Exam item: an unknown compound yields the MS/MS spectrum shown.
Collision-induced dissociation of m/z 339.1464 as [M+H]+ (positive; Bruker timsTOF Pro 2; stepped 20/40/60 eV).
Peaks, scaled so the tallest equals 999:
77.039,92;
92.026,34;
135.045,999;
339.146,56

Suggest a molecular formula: C18H18N4O3. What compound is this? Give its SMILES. COc1ccccc1C(=O)Nc1cccc(OCCn2cncn2)c1.
